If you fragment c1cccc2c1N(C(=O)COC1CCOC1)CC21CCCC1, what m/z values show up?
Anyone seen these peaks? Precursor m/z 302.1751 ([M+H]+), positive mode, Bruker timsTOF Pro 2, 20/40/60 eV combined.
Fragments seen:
106.066 : 8 "C7H8N+"
118.066 : 5 "C8H8N+"
130.066 : 4 "C9H8N+"
134.061 : 2 "C8H8NO+"
144.081 : 2 "C10H10N+"
174.129 : 9 "C12H16N+"
186.129 : 19 "C13H16N+"
232.134 : 45 "C14H18NO2+"
302.176 : 100 "C18H24NO3+"
CCS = 172.5
